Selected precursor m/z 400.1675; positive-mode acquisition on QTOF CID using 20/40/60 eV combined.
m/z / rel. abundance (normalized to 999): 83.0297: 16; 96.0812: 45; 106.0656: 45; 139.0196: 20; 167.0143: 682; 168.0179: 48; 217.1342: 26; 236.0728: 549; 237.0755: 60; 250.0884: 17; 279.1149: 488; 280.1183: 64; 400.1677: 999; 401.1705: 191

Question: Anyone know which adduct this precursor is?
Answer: [M+H]+
Question: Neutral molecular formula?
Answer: C21H22FN3O4
Question: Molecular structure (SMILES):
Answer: O=C(CN1CCC(NC(=O)c2ccc(C(=O)O)cc2F)CC1)Nc1ccccc1
